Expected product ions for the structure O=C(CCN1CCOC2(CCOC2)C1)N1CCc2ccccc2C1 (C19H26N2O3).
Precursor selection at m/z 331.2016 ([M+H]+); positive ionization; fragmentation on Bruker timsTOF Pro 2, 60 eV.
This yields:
strong (>30%): 126.092 [C7H12NO+] 156.103 [C8H14NO2+]
medium (5-30%): 70.066 [C4H8N+] 71.074 [C4H9N+] 72.082 [C4H10N+] 86.061 [C4H8NO+] 96.081 [C6H10N+] 100.076 [C5H10NO+] 111.068 [C6H9NO+] 142.066 [C10H8N+]
weak (<5%): 82.066 [C5H8N+] 98.061 [C5H8NO+] 98.097 [C6H12N+] 112.076 [C6H10NO+] 115.055 [C9H7+] 160.076 [C10H10NO+]
